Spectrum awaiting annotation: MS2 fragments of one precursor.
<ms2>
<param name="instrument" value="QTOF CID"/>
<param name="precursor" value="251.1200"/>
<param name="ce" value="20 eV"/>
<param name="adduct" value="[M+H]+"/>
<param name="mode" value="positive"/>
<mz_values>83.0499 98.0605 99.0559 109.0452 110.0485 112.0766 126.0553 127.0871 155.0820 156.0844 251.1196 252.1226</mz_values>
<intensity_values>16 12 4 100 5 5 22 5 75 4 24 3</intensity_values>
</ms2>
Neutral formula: C13H15FN2O2. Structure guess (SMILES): CC1NC(=O)N(Cc2ccccc2F)C(=O)C1C.
